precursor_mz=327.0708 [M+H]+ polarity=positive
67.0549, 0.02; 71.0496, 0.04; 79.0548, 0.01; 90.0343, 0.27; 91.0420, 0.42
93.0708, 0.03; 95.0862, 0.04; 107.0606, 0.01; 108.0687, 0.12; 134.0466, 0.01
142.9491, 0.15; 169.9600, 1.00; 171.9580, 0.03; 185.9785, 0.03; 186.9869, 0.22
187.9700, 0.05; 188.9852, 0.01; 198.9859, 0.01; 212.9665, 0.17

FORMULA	C14H19BrN2O2
PRECURSOR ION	C14H20BrN2O2+
SMILES	C(=O)(Nc1ncc(Br)cc1C)C1CCCOC1CC
NAME	N-(5-bromo-3-methylpyridin-2-yl)-2-ethyloxane-3-carboxamide
INSTRUMENT	Bruker timsTOF Pro 2
COLLISION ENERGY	60 eV
CCS	166.3
